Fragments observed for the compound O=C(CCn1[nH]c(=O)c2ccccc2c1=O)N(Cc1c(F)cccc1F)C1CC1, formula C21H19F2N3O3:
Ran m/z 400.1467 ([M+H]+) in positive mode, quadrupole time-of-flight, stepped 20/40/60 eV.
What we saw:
m/e rel_int
127.036 26
130.029 22
148.040 5
163.051 52
175.051 62
184.094 16
217.061 100
400.147 10
CCS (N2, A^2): 188.0
